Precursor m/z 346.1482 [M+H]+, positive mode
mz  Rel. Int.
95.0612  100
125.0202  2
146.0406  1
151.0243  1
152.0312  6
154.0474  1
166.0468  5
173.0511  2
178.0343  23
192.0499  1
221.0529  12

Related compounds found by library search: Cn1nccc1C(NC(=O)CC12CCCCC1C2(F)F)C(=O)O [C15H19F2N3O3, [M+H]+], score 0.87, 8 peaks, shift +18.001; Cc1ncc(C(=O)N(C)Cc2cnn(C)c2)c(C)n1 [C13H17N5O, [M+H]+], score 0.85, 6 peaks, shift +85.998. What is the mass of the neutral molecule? 345.1401. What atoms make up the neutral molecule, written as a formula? C17H17F2N5O. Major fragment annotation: 221.0529 C11H7F2N2O+; 178.0343 C9H4F2N2+. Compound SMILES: Cc1cc(C(=O)N(C)Cc2nccn2C)nn1-c1ccc(F)cc1F. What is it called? 1-(2,4-difluorophenyl)-N,5-dimethyl-N-[(1-methyl-1H-imidazol-2-yl)methyl]-1H-pyrazole-3-carboxamide. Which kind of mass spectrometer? Bruker timsTOF Pro 2. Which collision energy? 60 eV. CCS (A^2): 181.8.
